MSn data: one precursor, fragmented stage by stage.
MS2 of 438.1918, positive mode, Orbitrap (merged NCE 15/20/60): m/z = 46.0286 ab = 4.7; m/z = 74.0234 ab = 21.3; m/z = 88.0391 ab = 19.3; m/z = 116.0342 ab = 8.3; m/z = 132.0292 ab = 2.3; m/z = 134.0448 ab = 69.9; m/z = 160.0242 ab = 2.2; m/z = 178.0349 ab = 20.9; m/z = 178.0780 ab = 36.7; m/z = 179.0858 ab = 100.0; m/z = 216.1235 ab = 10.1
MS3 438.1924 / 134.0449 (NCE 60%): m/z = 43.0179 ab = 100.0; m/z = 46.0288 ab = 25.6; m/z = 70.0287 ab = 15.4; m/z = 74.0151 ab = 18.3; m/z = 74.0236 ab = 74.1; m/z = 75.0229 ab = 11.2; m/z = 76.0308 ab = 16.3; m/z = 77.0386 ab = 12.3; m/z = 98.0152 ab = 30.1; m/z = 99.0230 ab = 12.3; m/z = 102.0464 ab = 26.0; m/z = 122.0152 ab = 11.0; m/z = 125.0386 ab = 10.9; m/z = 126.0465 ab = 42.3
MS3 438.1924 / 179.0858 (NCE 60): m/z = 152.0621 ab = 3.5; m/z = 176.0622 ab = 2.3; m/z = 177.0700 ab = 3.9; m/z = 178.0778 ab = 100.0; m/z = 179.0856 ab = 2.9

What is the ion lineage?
C25H28NO6+, minus C21H20O2 gives C4H8NO4+
C25H28NO6+, minus C11H17NO6 gives C14H11+
Adduct: [M+H]+
Formula: C25H27NO6
Smiles: O=C(CC(NC(=O)OCC1c2ccccc2-c2ccccc21)C(=O)O)OC1CCCCC1
Name: Fmoc-Asp(OcHex)-OH
